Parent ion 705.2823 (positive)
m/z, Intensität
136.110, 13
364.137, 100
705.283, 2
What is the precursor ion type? [2M+Na]+. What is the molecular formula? C17H24FNO3S. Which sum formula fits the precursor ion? C34H48F2N2NaO6S2+. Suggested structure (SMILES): CC1CCCC(C)N1C(=O)CS(=O)(=O)C(C)c1cccc(F)c1. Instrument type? Bruker timsTOF Pro 2. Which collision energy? 20/40/60 eV combined. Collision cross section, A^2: 260.2.
